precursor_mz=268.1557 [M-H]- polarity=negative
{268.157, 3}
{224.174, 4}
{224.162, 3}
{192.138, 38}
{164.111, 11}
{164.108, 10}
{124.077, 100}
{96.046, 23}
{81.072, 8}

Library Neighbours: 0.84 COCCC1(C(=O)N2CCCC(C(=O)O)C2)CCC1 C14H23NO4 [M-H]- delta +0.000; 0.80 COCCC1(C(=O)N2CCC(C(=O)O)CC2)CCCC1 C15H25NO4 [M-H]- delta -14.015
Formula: C14H23NO4
Precursor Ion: C14H22NO4-
Fragments: 192.138 C12H18NO-; 164.108 C10H14NO-; 124.077 C7H10NO-; 96.046 C5H6NO-; 81.072 C6H9-
Smiles: COCCC1(C(=O)N2CCC(C)(C(=O)O)C2)CCC1
Instrument: Bruker timsTOF Pro 2
Collision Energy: 40 eV
Ccs: 164.8
